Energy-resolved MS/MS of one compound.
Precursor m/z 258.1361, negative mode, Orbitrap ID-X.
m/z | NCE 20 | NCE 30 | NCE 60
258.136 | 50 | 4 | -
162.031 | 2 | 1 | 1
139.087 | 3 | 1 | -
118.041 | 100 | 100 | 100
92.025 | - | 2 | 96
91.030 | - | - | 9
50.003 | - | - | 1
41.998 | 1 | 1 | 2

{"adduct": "[M-H]-", "fragments": "118.041 C6H4N3-", "formula": "C13H17N5O", "smiles": "CC1NCCCC1NC(=O)c1cnc2nccn2c1"}
